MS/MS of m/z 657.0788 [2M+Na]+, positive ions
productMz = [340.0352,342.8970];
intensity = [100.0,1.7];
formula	C12H10F3N3O2S
instrument	Bruker timsTOF Pro 2
collision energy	40 eV
ccs	230.9
